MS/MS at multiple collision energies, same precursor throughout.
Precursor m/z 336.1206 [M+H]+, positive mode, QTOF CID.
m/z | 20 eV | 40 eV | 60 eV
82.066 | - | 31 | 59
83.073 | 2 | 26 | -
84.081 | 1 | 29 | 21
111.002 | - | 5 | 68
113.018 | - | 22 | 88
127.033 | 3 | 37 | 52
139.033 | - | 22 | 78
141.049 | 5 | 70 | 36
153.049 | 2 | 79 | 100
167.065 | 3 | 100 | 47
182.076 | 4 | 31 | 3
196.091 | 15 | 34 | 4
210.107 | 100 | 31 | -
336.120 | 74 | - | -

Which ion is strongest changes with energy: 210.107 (C10H16N3S+) at the low end, 153.049 (C7H9N2S+) at the high end.
1. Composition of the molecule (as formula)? C16H21N3OS2
2. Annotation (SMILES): O=S(CCN1CCCN(c2nccs2)CC1)c1ccccc1
